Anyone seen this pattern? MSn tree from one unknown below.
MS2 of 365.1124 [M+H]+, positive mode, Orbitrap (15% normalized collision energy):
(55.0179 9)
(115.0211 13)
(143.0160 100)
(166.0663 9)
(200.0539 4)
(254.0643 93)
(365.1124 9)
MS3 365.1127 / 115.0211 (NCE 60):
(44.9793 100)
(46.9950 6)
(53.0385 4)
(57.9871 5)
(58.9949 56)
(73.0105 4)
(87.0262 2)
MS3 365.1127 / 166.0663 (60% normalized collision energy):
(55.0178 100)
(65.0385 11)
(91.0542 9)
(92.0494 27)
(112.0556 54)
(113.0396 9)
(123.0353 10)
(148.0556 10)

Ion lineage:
C18H19F2N2O2S+, minus C13H12F2N2O gives C5H7OS+
C18H19F2N2O2S+, minus C9H10FNOS gives C9H9FNO+
Formula: C18H18F2N2O2S
Smiles: O=C(CCSCCC(=O)Nc1cccc(F)c1)Nc1cccc(F)c1
